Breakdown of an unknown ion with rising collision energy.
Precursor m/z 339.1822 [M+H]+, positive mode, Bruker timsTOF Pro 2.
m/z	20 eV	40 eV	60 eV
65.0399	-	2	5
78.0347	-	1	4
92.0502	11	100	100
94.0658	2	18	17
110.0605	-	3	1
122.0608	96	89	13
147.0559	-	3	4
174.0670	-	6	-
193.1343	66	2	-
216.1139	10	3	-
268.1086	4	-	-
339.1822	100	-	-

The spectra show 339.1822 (C19H23N4O2+) as the strongest signal at low energy, with 92.0502 (C6H6N+) taking its place at high energy.
Fragments	216.1139 C12H14N3O+; 193.1343 C11H17N2O+; 122.0608 C7H8NO+; 94.0658 C6H8N+; 92.0502 C6H6N+
Formula	C19H22N4O2
Smiles	COc1ncccc1CN(Cc1nc2ccccc2c(=O)[nH]1)C(C)C
